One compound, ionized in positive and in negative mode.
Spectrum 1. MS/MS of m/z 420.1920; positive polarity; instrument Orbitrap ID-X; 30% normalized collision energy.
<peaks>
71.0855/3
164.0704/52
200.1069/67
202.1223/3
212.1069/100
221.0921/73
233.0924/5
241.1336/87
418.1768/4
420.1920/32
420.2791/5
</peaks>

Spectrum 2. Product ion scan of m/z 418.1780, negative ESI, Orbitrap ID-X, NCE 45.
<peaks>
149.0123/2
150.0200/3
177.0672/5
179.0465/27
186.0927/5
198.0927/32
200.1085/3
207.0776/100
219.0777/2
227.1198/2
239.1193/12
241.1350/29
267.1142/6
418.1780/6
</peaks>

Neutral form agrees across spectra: 419.1847 from 420.1920 as [M+H]+, 419.1853 from 418.1780 as [M-H]-.
{"formula": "C24H25N3O4", "fragments": "from the [M-H]- precursor, 241.1350 C15H17N2O-, 239.1193 C15H15N2O-, 207.0776 C10H11N2O3-, 198.0927 C13H12NO-, 179.0465 C8H7N2O3-", "smiles": "Cc1cc(C)c2[nH]c3c(c(=O)c2c1)CN(CC(=O)Nc1ccc2c(c1)OCCO2)CC3"}
